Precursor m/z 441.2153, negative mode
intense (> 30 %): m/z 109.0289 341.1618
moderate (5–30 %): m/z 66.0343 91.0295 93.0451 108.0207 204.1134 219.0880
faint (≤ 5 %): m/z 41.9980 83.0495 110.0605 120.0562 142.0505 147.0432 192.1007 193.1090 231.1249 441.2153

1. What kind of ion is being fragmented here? [M-H]-
2. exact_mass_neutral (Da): 442.2216
3. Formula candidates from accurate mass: C23H30N4O5 (+2.2 ppm), C14H35N8O4PS (-3.1 ppm), C15H35ClN8O3S (-3.5 ppm), C19H36ClFN2O6 (-4.6 ppm); 61 CHNOPSFCl formulas within 5 ppm
4. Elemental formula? C23H30N4O5
5. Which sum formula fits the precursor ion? C23H29N4O5-
6. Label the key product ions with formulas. 341.1618 C18H21N4O3-, 219.0880 C10H11N4O2-, 204.1134 C11H14N3O-, 109.0289 C6H5O2-, 93.0451 C5H5N2-
7. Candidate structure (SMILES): CC(C)(C)OC(=O)N1CCCC(C(=O)Nc2cnn(CC3COc4ccccc4O3)c2)C1
8. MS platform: Orbitrap ID-X
9. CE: NCE 45%
